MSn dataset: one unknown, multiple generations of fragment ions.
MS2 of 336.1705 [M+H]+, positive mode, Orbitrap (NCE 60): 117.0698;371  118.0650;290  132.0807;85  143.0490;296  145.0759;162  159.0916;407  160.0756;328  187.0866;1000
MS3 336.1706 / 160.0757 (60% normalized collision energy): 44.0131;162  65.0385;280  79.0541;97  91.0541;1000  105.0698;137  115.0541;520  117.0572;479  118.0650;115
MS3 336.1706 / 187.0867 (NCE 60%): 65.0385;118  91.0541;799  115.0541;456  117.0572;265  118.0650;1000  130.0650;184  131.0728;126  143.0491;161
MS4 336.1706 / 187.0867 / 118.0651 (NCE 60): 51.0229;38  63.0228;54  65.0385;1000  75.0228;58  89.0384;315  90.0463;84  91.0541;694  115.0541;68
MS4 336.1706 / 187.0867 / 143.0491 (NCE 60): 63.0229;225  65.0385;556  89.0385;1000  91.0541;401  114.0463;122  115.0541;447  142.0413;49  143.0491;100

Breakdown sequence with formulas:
C20H22N3O2+, minus C10H12N2O gives C10H10NO+
C20H22N3O2+, minus C9H11NO gives C11H11N2O+, minus C3H3NO gives C8H8N+
C20H22N3O2+, minus C9H11NO gives C11H11N2O+, minus CH4N2 gives C10H7O+
Q: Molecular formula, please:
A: C20H21N3O2
Q: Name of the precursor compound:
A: N-(3,4-DIMETHYLPHENYL)-2-[3-(4-METHYLPHENYL)-5-OXO-2,5-DIHYDRO-1H-PYRAZOL-1-YL]ACETAMIDE
Q: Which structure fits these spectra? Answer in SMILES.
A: Cc1ccc(-c2cc(=O)n(CC(=O)Nc3ccc(C)c(C)c3)[nH]2)cc1
